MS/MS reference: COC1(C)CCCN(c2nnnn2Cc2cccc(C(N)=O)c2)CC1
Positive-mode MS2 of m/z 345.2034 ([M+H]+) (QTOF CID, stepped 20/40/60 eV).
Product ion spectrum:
{"peaks": [[77.039, 8, "C6H5+"], [79.055, 9, "C6H7+"], [91.055, 2, "C7H7+"], [95.086, 6, "C7H11+"], [103.055, 2, "C8H7+"], [106.066, 23, "C7H8N+"], [116.050, 3, "C8H6N+"], [134.061, 100, "C8H8NO+"], [137.108, 2], [174.067, 3], [214.073, 4, "C10H8N5O+"], [219.099, 4, "C9H11N6O+"], [231.099, 29, "C10H11N6O+"], [245.115, 6, "C11H13N6O+"], [313.178, 80, "C16H21N6O+"]]}
Ion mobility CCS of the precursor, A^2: 178.2
